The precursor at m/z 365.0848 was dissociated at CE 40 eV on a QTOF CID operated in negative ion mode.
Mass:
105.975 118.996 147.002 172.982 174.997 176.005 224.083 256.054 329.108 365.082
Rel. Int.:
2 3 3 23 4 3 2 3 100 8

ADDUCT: [M-H]-
FORMULA: C16H19ClN4O2S
SMILES: CN(C)C(=O)C1CCN(C(=O)c2c[nH]nc2-c2ccc(Cl)s2)CC1
